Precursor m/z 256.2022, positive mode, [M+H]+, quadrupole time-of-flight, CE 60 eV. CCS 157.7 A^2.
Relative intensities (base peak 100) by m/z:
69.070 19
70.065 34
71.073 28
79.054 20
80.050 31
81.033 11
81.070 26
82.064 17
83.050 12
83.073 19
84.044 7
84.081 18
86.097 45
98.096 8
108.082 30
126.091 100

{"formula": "C13H25N3O2", "smiles": "C(C(N)=O)C1CCCN(C(=O)C(N)C(C)(C)C)C1"}
